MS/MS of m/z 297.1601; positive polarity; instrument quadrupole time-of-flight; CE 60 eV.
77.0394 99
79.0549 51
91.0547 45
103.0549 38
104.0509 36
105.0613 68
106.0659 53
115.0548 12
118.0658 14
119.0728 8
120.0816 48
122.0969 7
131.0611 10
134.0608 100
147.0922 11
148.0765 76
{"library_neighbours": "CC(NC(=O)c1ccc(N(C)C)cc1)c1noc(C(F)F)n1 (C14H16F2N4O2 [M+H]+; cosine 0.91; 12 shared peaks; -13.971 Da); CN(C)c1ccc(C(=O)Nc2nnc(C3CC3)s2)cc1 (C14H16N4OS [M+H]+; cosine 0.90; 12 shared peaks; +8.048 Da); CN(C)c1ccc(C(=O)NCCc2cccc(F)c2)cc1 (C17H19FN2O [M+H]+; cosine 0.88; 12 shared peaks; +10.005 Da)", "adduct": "[M+H]+", "candidate_formulas": "C10H22ClFN6O (+0.2 ppm), C18H20N2O2 (+1.2 ppm), C10H25ClN6S (-7.3 ppm), C14H26ClFO3 (-8.9 ppm); 24 CHNOPSFCl formulas within 10 ppm", "formula": "C18H20N2O2", "fragments": "148.0765 C9H10NO+, 134.0608 C8H8NO+, 77.0394 C6H5+", "rdbe": "10", "name": "4-(dimethylamino)-N-(3-phenyloxetan-3-yl)benzamide", "smiles": "CN(C)c1ccc(C(=O)NC2(c3ccccc3)COC2)cc1"}
